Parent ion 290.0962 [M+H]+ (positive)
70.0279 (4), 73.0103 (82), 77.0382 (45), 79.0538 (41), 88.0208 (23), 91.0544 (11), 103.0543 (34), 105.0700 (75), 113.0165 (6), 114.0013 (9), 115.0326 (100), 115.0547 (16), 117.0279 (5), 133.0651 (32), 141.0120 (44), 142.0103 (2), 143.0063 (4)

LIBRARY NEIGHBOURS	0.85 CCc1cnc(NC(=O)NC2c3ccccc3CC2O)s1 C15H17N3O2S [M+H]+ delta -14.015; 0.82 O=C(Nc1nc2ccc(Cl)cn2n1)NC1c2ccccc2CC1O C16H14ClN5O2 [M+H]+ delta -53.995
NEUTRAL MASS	289.0885
FORMULA	C14H15N3O2S
DIAGNOSTIC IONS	91.0544 = benzyl/tropylium; 77.0382 = phenyl
GROUPS	alcohol, urea, benzene ring, thiazole
SMILES	Cc1cnc(NC(=O)NC2c3ccccc3CC2O)s1
NAME	1-[(1S,2R)-2-hydroxy-2,3-dihydro-1H-inden-1-yl]-3-(5-methyl-1,3-thiazol-2-yl)urea
INSTRUMENT	Bruker timsTOF Pro 2
COLLISION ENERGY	60 eV
CCS	163.1
